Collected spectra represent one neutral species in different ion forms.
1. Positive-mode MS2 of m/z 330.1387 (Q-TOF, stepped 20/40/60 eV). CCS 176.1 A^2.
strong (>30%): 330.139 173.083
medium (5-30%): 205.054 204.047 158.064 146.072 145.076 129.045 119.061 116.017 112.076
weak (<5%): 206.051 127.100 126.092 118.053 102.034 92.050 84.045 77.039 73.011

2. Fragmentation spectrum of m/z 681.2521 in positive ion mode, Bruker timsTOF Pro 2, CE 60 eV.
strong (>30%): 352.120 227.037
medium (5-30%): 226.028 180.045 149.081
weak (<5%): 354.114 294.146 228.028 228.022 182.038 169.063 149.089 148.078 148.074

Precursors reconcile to 329.1314 from 330.1387 as [M+H]+; 329.1314 from 681.2521 as [2M+Na]+.
Identify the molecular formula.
C16H19N5OS
Peak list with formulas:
from the [2M+Na]+ precursor, 352.120 C16H19N5NaOS+; 227.037 C9H8N4NaS+; 180.045 C7H11NNaOS+
Please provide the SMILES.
CC(C)N1CCC(Sc2nnc3n(C)c4ccccc4n23)C1=O
